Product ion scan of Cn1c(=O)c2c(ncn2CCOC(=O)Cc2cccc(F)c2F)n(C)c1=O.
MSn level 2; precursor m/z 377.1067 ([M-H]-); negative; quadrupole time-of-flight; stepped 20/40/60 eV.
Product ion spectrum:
minor (0-5%): 133.0093 [C8H2FO-], 377.1066 [C17H15F2N4O4-] | intermediate (5-30%): 164.0347 | dominant (30-100%): 153.0158 [C8H3F2O-], 179.0584
CCS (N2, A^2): 189.5
